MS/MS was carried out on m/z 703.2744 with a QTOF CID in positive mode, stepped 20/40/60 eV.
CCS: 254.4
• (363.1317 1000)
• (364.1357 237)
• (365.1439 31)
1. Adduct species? [2M+Na]+
2. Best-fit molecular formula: C19H20N2O4
3. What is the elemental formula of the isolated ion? C38H40N4NaO8+
